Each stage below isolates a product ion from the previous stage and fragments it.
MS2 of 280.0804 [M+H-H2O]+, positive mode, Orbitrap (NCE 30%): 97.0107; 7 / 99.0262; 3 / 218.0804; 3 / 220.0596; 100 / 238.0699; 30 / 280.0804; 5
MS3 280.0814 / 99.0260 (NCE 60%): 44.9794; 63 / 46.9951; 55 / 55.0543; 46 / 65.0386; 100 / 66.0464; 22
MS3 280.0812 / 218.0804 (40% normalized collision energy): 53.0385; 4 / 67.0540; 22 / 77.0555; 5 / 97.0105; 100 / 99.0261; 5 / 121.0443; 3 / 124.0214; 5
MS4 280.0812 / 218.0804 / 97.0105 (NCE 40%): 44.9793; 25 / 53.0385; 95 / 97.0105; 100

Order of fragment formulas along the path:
C12H15BNO4S+, minus C7H8BNO4 gives C5H7S+
C12H15BNO4S+, minus CH2O3 gives C11H13BNOS+, minus C6H8BNO gives C5H5S+
Empirical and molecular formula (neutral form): C12H16BNO5S
Structural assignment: O=C(O)CC1CCC(NC(=O)Cc2cccs2)B(O)O1
Name: Vaborbactam
